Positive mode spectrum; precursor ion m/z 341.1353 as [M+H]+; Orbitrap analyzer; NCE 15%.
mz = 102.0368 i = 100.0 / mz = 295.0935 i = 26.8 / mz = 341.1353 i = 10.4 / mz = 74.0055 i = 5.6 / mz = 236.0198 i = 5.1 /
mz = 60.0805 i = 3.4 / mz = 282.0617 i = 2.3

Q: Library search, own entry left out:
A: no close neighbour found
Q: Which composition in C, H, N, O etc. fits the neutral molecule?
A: C16H24N2O2S2
Q: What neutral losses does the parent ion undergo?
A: C2H6O (ethanol) to 295.0935
Q: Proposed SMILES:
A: CCOC(=O)c1c(NC(=S)N(C)CC)sc2c1C(C)CCC2
